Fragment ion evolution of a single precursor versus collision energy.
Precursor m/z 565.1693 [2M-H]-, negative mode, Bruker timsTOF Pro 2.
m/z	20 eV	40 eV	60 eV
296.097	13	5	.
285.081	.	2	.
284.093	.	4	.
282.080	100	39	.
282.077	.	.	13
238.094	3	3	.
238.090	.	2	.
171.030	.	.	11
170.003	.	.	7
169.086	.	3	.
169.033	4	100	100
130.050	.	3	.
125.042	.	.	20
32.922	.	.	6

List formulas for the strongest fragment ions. 282.080 C13H16NO4S-; 125.042 C7H9S-. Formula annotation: C13H17NO4S. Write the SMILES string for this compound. CC(Cc1cccs1)C(=O)N1CCOCC1C(=O)O.
